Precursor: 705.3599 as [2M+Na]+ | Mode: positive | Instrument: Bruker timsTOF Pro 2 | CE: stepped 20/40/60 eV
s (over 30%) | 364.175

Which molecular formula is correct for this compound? C18H23N5O2.
